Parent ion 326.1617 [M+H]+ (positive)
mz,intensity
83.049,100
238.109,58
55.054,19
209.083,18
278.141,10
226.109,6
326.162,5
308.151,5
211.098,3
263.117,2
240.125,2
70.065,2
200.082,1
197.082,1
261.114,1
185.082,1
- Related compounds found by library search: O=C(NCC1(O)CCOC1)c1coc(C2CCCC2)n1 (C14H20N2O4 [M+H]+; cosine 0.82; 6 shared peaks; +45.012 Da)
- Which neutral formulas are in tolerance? C11H25Cl2N7 (-1.3 ppm), C17H19N5O2 (+1.7 ppm), C17H27NOS2 (+3.1 ppm), C16H24ClN3O2 (-3.9 ppm); 15 CHNOPSFCl formulas within 5 ppm
- From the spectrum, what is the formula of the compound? C17H19N5O2
- Identify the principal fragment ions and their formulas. 238.109 C13H12N5+; 83.049 C5H7O+; 55.054 C4H7+
- Tentative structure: Cc1nc(NCC2(O)CCOC2)c2cnn(-c3ccccc3)c2n1
- MS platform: Orbitrap ID-X
- Which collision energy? NCE 45
